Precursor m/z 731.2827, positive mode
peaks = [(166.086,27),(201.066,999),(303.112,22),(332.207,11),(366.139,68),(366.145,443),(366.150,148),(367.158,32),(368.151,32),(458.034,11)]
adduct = [2M+H]+
neutral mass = 365.1376
formula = C20H19N3O4
fragments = 366.145 C20H20N3O4+, 201.066 C11H9N2O2+
rdbe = 13
smiles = N(C(=O)CCc1nc2ccccc2c(=O)[nH]1)c1ccc2c(c1)OCCCO2
instrument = Bruker timsTOF Pro 2
collision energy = 40 eV
ccs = 263.5
